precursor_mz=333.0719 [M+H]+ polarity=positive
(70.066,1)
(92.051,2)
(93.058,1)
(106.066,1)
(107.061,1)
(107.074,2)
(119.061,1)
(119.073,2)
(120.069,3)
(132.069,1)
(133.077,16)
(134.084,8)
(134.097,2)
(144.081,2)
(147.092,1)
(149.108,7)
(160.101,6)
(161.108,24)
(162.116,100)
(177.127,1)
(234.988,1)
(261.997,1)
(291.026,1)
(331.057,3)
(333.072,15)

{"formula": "C15H17BrN4", "groups": "pyridine; pyrrolidine; aryl bromide", "smiles": "Brc1ccc(NCc2ccnc(N3CCCC3)c2)nc1", "instrument": "Bruker timsTOF Pro 2", "collision_energy": "40 eV", "ccs": "172.8"}
